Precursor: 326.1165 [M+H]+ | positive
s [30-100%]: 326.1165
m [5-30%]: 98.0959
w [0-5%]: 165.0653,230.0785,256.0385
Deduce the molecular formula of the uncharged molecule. C14H19N3O4S
Proposed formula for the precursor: C14H20N3O4S+
Substructure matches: sulfonamide; piperidine; furan
Propose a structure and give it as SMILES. CCc1nnc(-c2ccc(S(=O)(=O)N3CCCC(C)C3)o2)o1
Molecule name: 1-{[5-(5-ETHYL-1,3,4-OXADIAZOL-2-YL)FURAN-2-YL]SULFONYL}-3-METHYLPIPERIDINE
Instrument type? Orbitrap ID-X
Energy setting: NCE 20
